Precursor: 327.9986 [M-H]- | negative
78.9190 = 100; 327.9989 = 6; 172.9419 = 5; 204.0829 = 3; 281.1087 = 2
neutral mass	329.0063
formula	C13H13BrFNO3
precursor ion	C13H12BrFNO3-
diagnostic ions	78.9190 = bromide
smiles	O=C(O)C1CCN(C(=O)c2cc(F)cc(Br)c2)CC1
instrument	Bruker timsTOF Pro 2
collision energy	40 eV
ccs	181.8
